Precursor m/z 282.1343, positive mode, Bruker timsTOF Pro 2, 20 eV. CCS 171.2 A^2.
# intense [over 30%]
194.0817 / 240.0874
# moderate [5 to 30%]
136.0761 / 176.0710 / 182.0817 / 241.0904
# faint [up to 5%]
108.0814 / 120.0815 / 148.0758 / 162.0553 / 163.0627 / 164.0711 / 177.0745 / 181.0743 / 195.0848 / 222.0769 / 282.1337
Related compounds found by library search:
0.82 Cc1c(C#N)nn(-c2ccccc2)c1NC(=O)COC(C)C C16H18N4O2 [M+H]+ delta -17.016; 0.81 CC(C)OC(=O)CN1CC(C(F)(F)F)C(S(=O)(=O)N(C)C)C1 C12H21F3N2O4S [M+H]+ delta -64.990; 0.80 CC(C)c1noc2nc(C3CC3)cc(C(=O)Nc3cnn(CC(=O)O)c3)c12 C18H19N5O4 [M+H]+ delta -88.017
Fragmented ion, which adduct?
[M+H]+
Assigned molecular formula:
C14H19NO5
The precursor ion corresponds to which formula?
C14H20NO5+
Which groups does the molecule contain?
carboxylic acid; amide; benzene ring
Best-matching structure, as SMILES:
Cc1cc(OCC(=O)O)ccc1NC(=O)COC(C)C
